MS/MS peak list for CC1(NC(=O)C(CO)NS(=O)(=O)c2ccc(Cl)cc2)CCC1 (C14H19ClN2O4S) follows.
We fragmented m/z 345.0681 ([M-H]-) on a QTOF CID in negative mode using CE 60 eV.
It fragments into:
111.001|1.00 126.996|0.05 174.963|0.15
CCS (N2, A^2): 176.6
